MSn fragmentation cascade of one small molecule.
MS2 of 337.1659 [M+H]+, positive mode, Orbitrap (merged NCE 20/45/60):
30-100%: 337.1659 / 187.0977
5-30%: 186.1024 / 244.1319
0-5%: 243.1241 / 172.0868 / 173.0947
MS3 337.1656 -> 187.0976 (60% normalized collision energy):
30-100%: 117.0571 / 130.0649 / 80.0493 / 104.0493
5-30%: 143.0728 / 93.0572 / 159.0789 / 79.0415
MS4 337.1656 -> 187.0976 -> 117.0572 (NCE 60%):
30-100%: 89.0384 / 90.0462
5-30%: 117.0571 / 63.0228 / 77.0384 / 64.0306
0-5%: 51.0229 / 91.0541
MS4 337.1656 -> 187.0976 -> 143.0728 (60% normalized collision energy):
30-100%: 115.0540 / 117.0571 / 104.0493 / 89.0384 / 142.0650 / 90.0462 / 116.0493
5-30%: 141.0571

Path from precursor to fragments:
C19H21N4O2+ -(C9H10O2)-> C10H11N4+ -(C2H4N3)-> C8H7N+
C19H21N4O2+ -(C9H10O2)-> C10H11N4+ -(H2N3)-> C10H9N+
Identify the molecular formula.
C19H20N4O2
Inferred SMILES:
C(=O)(NCc1cc(-c2ccncc2)nn1C)C(C)Oc1ccccc1
